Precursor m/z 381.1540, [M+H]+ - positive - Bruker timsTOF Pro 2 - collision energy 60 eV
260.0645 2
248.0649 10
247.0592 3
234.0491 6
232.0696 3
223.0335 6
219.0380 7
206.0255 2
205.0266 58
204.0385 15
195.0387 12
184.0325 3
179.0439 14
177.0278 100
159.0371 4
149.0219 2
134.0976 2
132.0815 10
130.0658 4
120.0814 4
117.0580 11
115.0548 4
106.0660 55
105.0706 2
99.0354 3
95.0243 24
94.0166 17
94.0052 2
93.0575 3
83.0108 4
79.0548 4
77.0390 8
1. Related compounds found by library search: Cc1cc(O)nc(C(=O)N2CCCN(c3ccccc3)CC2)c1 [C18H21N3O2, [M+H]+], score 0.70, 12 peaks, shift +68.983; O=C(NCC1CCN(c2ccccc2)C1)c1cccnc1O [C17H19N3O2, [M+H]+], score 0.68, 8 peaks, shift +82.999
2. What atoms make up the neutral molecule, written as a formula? C18H19F3N4O2
3. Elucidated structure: c1ccccc1N1CCCN(C(=O)c2ccc(OCC(F)(F)F)nn2)CC1
